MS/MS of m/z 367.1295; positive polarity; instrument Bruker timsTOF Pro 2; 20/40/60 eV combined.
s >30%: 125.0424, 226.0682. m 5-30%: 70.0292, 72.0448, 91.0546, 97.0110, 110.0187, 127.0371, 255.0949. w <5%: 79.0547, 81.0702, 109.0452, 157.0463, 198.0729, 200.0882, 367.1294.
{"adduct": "[M+H]+", "formula": "C18H20F2N2O2S", "smiles": "CCc1ccc(CNC(=O)N2CCOC(c3ccc(F)cc3F)C2)s1", "name": "2-(2,4-difluorophenyl)-N-[(5-ethylthiophen-2-yl)methyl]morpholine-4-carboxamide"}
